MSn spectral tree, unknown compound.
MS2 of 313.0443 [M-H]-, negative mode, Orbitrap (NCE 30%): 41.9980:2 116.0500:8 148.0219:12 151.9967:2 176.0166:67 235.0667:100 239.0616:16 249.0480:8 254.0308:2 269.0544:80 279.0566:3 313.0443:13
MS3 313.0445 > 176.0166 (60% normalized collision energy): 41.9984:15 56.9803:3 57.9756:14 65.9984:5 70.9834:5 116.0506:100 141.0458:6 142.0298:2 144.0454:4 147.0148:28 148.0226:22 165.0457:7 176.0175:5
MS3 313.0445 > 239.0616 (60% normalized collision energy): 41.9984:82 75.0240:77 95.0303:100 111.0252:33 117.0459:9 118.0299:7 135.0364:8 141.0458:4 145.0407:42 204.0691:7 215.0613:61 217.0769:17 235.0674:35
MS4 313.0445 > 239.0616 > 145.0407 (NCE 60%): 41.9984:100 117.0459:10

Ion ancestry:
C16H10FN2O2S- -(C7H4FNO)-> C9H6NOS-
C16H10FN2O2S- -(C2H2OS)-> C14H8FN2O- -(C6H3F)-> C8H5N2O-
1. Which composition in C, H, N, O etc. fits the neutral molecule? C16H11FN2O2S
2. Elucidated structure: O=C1CSC2(C(=O)Nc3ccccc32)N1c1cccc(F)c1
